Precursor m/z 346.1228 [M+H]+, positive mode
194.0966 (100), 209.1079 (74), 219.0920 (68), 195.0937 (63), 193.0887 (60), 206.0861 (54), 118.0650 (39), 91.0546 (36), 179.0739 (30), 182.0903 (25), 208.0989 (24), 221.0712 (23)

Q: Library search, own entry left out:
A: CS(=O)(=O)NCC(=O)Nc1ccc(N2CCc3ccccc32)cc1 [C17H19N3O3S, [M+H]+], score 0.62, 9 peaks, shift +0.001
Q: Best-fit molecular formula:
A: C17H19N3O3S
Q: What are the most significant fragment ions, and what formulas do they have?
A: 219.0920 C15H11N2+, 209.1079 C14H13N2+, 194.0966 C14H12N+
Q: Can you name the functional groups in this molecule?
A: amide; aniline nitrogen; sulfonamide; benzene ring
Q: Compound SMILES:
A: CS(=O)(=O)NCC(=O)Nc1ccccc1N1CCc2ccccc21
Q: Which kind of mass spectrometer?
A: Bruker timsTOF Pro 2
Q: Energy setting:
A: 60 eV
Q: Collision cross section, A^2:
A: 176.9
